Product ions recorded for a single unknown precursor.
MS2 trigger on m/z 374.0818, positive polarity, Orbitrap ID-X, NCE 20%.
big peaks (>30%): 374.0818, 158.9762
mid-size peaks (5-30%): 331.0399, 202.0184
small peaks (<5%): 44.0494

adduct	[M+H]+
formula	C19H17Cl2N3O
smiles	CN1CC(c2nc3ccccc3n2Cc2ccc(Cl)c(Cl)c2)CC1=O
